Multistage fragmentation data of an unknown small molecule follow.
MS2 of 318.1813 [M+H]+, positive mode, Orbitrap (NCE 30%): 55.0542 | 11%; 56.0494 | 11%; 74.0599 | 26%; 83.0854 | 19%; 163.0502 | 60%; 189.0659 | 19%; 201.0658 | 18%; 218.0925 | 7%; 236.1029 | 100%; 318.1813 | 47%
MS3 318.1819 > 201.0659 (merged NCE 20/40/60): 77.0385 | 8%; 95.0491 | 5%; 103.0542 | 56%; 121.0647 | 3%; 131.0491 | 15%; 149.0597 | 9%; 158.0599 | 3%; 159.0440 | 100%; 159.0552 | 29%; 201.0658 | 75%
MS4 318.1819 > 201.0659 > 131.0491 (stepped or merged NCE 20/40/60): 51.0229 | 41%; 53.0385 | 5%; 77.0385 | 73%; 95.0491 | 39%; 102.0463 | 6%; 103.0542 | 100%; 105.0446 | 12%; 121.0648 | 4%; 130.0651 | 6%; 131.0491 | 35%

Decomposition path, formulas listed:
C17H24N3O3+ -(C6H15NO)-> C11H9N2O2+ -(C2H2N2O)-> C9H7O+
1. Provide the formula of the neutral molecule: C17H23N3O3
2. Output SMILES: OC(CNC1CCCCC1)COc1ccc(-c2nnco2)cc1
